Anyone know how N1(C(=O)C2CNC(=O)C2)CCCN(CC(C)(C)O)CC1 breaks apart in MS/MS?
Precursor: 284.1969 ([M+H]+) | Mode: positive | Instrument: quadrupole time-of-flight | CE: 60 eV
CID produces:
70.065 108 C4H8N+
80.049 129 C5H6N+
82.065 703 C5H8N+
84.044 999 C4H6NO+
84.081 838 C5H10N+
86.096 109 C5H12N+
94.065 121 C6H8N+
96.081 298 C6H10N+
98.097 369 C6H12N+
110.060 476 C6H8NO+
112.040 172 C5H6NO2+
112.113 251 C7H14N+
124.076 922 C7H10NO+
126.056 221 C6H8NO2+
138.091 425 C8H12NO+
140.071 136 C7H10NO2+
Collision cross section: 158.9
